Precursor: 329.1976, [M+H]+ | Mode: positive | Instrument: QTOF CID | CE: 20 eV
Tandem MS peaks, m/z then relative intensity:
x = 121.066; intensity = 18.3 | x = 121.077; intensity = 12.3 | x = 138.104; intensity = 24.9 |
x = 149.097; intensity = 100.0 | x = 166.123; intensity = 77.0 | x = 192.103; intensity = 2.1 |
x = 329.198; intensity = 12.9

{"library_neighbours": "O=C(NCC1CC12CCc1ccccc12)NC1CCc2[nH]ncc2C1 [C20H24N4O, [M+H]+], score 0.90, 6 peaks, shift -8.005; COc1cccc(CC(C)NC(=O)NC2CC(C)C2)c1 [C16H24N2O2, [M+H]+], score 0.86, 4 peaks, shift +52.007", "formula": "C18H24N4O2", "fragments": "166.123 C10H16NO+; 149.097 C10H13O+; 138.104 C7H12N3+; 121.077 C7H9N2+; 121.066 C8H9O+", "rdbe": "9", "smiles": "[nH]1ncc2c1CC(NC(=O)NCCc1ccccc1OCC)CC2"}
